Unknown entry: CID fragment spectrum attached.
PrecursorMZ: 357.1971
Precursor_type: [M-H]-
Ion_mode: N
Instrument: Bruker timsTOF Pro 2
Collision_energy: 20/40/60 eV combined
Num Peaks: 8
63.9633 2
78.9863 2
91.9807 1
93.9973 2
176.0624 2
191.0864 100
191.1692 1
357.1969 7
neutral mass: 358.2039
precursor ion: C16H29N4O3S-
formula: C16H30N4O3S
rdbe: 4
groups: tertiary amine, sulfonamide, urea, piperidine
smiles: CS(=O)(=O)NCC1CCCN(C(=O)NC2CCN(C3CC3)CC2)C1
